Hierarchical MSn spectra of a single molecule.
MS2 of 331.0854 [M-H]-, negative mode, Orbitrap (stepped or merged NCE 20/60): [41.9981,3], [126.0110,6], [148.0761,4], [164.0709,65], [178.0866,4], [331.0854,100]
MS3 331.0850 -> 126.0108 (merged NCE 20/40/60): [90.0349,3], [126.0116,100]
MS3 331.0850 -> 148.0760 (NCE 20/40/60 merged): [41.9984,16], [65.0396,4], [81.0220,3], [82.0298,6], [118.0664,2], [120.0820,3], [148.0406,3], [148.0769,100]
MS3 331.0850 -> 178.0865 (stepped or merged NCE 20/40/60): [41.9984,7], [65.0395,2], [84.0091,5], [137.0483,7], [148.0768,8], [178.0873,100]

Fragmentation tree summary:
C17H16ClN2O3- -(C11H11NO3)-> C6H5ClN-
C17H16ClN2O3- -(C8H6ClNO2)-> C9H10NO-
C17H16ClN2O3- -(C7H4ClNO)-> C10H12NO2-
{"formula": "C17H17ClN2O3", "name": "N-(3-chlorophenyl)-2-(1,3-dioxooctahydro-2H-4,7-methanoisoindol-2-yl)acetamide", "smiles": "O=C(CN1C(=O)C2C3CCC(C3)C2C1=O)Nc1cccc(Cl)c1"}
